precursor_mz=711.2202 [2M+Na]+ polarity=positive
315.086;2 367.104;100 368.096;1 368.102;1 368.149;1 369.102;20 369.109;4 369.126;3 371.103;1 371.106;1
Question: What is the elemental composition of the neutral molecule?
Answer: C16H17ClN6O
Question: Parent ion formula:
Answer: C32H34Cl2N12NaO2+
Question: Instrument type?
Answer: Bruker timsTOF Pro 2
Question: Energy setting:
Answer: 20 eV
Question: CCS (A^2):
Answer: 254.2
